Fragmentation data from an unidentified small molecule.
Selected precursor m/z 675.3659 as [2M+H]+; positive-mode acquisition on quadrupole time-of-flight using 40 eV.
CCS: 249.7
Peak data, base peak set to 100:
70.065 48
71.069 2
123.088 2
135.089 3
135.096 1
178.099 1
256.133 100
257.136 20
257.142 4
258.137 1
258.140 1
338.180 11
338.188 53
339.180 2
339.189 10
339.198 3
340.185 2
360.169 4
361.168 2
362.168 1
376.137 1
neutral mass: 337.1790
precursor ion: C40H47N6O4+
fragments: 338.188 C20H24N3O2+, 256.133 C16H18NO2+, 70.065 C4H8N+
formula: C20H23N3O2
smiles: Cc1cc2occ(CC(=O)N3CCCC3c3cnn(C)c3)c2cc1C
